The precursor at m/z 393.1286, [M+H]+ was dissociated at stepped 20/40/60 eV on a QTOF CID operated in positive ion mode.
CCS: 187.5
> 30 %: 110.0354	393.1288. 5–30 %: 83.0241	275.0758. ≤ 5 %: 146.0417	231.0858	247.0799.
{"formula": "C17H15F3N6O2", "smiles": "Cn1cnc(C(=O)N2CCC(c3nc(-c4ccccc4)no3)(C(F)(F)F)C2)n1"}
